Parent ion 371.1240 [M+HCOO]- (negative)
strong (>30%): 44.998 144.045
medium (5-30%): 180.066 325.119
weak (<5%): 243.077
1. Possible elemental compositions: C10H22N4O6S (-0.6 ppm), C10H19F5N2O4 (-2.1 ppm), C18H18N2O4 (-2.6 ppm); 28 CHNOPSFCl formulas within 5 ppm
2. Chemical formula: C18H18N2O4
3. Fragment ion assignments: 325.119 C18H17N2O4-; 180.066 C9H10NO3-; 144.045 C9H6NO-
4. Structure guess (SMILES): CC(O)(CNC(=O)c1cc(-c2ccccc2)on1)Cc1ccco1
5. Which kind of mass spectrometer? Orbitrap ID-X
6. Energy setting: NCE 20
